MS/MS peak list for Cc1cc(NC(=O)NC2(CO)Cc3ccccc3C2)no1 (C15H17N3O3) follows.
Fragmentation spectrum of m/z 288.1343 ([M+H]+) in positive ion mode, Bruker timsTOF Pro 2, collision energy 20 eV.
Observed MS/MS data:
{"peakList": [[288.135,0.07,"C15H18N3O3+"],[270.124,0.06,"C15H16N3O2+"],[164.108,0.11,"C10H14NO+"],[147.081,0.16,"C10H11O+"],[146.098,0.07,"C10H12N+"],[142.062,1.00,"C5H8N3O2+"],[129.070,0.72,"C10H9+"],[125.035,0.25,"C5H5N2O2+"],[117.070,0.41,"C9H9+"],[99.056,0.33,"C4H7N2O+"]]}
Ion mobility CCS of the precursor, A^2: 165.1
